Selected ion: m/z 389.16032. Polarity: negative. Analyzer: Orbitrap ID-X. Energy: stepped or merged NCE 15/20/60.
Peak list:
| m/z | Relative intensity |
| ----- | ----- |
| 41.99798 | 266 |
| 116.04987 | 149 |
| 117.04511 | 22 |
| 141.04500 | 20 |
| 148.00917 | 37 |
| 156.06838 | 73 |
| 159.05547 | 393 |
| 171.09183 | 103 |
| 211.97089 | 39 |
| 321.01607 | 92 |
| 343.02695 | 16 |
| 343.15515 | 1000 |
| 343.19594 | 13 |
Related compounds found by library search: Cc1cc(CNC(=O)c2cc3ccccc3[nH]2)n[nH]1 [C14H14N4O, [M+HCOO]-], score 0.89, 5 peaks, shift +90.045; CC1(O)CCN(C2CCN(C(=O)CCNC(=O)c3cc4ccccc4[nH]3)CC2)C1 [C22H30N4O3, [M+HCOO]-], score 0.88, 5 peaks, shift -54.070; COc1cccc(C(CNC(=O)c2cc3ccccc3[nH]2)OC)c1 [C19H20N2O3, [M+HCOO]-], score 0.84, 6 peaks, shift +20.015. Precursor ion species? [M+HCOO]-. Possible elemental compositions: C18H26F2O2S (-0.1 ppm), C10H22F2N6O5 (+0.4 ppm), C11H26F2N6S2 (-2.1 ppm), C13H21FN6O4 (+3.7 ppm), C21H20N4O (-4.6 ppm); 27 CHNOPSFCl formulas within 5 ppm. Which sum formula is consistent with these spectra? C21H20N4O. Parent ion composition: C22H21N4O3-. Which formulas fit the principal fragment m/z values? 343.15515 C21H19N4O-, 171.09183 C11H11N2-, 159.05547 C9H7N2O-, 156.06838 C10H8N2-, 116.04987 C8H6N-, 41.99798 CNO-. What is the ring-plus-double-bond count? 14. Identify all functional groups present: amide, benzene ring, indole, pyrazole. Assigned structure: c1(-c2ccc(CCNC(=O)c3cc4ccccc4[nH]3)cc2)ccnn1C. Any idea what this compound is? N-{2-[4-(1-methyl-1H-pyrazol-5-yl)phenyl]ethyl}-1H-indole-2-carboxamide.
